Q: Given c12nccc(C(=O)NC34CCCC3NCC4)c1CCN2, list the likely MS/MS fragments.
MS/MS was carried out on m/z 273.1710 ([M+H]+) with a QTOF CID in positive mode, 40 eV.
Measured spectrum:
>30%: 110.097,119.061,147.056,164.083
5-30%: 77.039,81.070,82.065,92.051,93.070,273.172
<5%: 79.055,91.055,111.081,121.079,146.074,244.148
CCS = 168.4
